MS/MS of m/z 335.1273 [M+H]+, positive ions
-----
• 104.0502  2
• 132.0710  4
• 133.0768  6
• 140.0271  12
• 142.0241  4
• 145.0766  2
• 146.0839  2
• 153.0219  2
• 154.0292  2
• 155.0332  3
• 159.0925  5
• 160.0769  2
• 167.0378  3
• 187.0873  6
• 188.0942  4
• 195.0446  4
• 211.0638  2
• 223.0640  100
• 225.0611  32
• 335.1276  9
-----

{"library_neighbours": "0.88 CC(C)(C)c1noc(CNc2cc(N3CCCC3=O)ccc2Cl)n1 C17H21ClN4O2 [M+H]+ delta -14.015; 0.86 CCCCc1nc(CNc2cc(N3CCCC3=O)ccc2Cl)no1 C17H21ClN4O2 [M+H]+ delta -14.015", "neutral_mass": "334.1197", "formula": "C16H19ClN4O2", "groups": "lactam; aniline nitrogen; benzene ring; aryl chloride", "smiles": "CCCc1noc(CNc2cc(N3CCCC3=O)ccc2Cl)n1", "instrument": "Bruker timsTOF Pro 2", "collision_energy": "20/40/60 eV combined", "ccs": "171.5"}
